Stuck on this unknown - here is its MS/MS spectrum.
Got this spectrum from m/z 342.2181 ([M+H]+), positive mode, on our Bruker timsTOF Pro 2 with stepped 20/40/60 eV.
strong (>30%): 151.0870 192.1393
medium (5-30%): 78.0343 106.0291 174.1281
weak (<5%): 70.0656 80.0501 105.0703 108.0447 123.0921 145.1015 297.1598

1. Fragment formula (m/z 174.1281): C12H16N+
2. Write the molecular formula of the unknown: C20H27N3O2
3. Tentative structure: CN(C)C(=O)c1ccc(CN2CCC(c3ccccc3)C(CO)C2)[nH]1
